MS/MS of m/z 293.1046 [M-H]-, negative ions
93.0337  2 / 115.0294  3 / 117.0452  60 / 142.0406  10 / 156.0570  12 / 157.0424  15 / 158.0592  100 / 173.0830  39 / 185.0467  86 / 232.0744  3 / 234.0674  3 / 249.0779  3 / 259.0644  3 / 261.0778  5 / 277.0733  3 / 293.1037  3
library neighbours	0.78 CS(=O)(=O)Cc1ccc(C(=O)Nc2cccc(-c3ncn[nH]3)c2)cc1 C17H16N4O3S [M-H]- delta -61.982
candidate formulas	C9H19F4N2O2P (-0.5 ppm), C16H14N4O2 (+0.7 ppm), C14H19N2O3P (-4.9 ppm); 34 CHNOPSFCl formulas within 10 ppm
formula	C16H14N4O2
fragments	277.0733 C15H9N4O2-; 261.0778 C15H9N4O-; 185.0467 C9H5N4O-; 142.0406 C8H4N3-
neutral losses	CH4O (methanol) to 261.0778
smiles	c1cccc(OC)c1C(=O)Nc1ccccc1-c1nnc[nH]1
instrument	Bruker timsTOF Pro 2
collision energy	40 eV
ccs	231.3
